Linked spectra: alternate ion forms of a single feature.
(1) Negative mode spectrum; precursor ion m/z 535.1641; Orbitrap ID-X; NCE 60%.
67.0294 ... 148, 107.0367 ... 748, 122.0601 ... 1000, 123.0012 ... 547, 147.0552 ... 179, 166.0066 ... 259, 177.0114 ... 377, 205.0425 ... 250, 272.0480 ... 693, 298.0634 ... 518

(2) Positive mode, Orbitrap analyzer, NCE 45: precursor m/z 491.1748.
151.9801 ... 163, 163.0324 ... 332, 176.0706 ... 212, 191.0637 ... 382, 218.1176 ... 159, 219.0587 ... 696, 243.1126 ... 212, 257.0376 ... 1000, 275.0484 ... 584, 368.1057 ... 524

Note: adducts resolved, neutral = 490.1659 from 535.1641 as [M+HCOO]-; 490.1675 from 491.1748 as [M+H]+.
- Molecular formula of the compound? C26H26N4O4S
- Fragmentation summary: from the [M+HCOO]- precursor, 205.0425 C10H9N2OS-, 177.0114 C8H5N2OS-, 166.0066 C6H4N3OS-, 123.0012 C5H3N2S-, 122.0601 C7H8NO-
- Structure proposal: COc1cccc(NC(=O)C2CCCN(c3nc4ccsc4c(=O)n3-c3cccc(OC)c3)C2)c1
- Which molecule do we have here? N-(3-METHOXYPHENYL)-1-[3-(3-METHOXYPHENYL)-4-OXO-3H,4H-THIENO[3,2-D]PYRIMIDIN-2-YL]PIPERIDINE-3-CARBOXAMIDE
